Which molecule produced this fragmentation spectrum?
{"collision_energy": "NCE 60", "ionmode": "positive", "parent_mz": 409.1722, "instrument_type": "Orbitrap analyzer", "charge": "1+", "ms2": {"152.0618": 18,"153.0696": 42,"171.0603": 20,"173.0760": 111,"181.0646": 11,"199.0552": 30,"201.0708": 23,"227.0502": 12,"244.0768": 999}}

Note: [M+H]+ assumed; M = 409.1722 - 1.0073 = 408.1649 Da.
76 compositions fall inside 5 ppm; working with C24H22F2N2O2 (0.0 ppm; RDBE 14).
MS2 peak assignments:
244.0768 C14H11FNO2+, loss of C10H12FN
199.0552 C13H8FO+, loss of C11H15FN2O
173.0760 C12H10F+, loss of C12H13FN2O2
Fragmentation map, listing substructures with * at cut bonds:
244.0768 *Cc1ccc(Oc2ccc(C(N)=O)cc2F)cc1
199.0552 *Cc1ccc(Oc2ccc(*)cc2F)cc1
Pretty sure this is NC(=O)c1ccc(Oc2ccc(CN3CCCC3c3cccc(F)c3)cc2)c(F)c1 - formula checks out as C24H22F2N2O2.
Stereochemistry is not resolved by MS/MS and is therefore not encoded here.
